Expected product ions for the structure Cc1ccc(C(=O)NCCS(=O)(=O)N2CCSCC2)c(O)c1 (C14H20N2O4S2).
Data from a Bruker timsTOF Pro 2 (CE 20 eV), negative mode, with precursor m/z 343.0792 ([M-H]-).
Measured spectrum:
150.0558 100
165.9999 52
176.0710 2
192.0665 8
343.0783 51
CCS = 174.0
